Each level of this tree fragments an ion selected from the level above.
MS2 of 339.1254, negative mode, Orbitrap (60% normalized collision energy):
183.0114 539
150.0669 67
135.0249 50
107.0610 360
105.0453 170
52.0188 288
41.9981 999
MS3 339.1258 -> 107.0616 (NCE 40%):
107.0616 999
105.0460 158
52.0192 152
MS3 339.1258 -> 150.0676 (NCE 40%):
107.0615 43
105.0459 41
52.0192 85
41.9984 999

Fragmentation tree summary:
C18H16FN4O2- -(C12H9FN2O2)-> C6H7N2-
C18H16FN4O2- -(C11H8FNO)-> C7H8N3O-
{"adduct": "[M-H]-", "formula": "C18H17FN4O2", "smiles": "c1(F)ccc(-c2nc(CCNC(=O)c3n[nH]c4c3CCC4)co2)cc1"}
